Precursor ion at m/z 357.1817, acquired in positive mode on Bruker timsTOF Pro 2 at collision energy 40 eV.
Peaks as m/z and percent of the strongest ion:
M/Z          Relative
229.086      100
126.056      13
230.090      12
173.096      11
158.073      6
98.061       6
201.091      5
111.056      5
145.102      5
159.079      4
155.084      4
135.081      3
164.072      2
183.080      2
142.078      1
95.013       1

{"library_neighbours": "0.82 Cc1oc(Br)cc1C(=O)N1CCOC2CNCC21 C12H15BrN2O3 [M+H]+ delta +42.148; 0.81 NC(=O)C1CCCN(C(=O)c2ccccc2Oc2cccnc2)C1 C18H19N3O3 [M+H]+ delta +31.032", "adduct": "[M+H]+", "candidate_formulas": "C20H24N2O4 (+2.3 ppm), C15H24F4N2O3 (+5.9 ppm), C14H33N2O2PS2 (+6.5 ppm); 58 CHNOPSFCl formulas within 10 ppm", "formula": "C20H24N2O4", "precursor_ion": "C20H25N2O4+", "smiles": "Cc1ccc(OCc2ccc(C(=O)N3CCOC4CNCC43)o2)c(C)c1"}
